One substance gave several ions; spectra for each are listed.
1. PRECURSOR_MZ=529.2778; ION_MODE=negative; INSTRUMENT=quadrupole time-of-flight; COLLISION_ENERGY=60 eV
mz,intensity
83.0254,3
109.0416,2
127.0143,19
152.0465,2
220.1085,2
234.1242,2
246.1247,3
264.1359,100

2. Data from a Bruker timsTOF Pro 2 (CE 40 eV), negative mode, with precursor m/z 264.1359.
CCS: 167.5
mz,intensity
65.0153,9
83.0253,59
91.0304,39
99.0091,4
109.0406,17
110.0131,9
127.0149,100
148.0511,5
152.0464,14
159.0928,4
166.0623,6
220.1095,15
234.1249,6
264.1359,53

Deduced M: 265.1425 from 529.2778 as [2M-H]-, 265.1432 from 264.1359 as [M-H]-.
{"formula": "C13H19N3O3", "fragments": "from the [M-H]- precursor, 220.1095 C11H14N3O2-; 152.0464 C6H6N3O2-; 110.0131 C4H2N2O2-; 83.0253 C3H3N2O-; 65.0153 C3HN2-", "smiles": "O=C(c1cc(=O)[nH][nH]1)N1CCOC2(CCCCC2)C1"}
